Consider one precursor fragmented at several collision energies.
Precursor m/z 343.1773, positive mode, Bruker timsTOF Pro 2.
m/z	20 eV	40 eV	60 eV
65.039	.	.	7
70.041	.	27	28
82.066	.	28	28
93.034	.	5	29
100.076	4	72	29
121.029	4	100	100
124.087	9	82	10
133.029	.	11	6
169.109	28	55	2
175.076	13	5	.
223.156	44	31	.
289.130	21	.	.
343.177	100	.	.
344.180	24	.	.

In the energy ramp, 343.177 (C18H23N4O3+) starts as the base peak and 121.029 (C7H5O2+) ends as it.
{"adduct": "[M+H]+", "fragments": "289.130 C14H17N4O3+, 175.076 C11H11O2+, 169.109 C7H13N4O+, 133.029 C8H5O2+, 124.087 C6H10N3+, 121.029 C7H5O2+, 100.076 C5H10NO+, 93.034 C6H5O+", "formula": "C18H22N4O3", "smiles": "O=C(c1ccccc1OCC1CC1)N1CCC(O)(Cn2ccnn2)C1"}
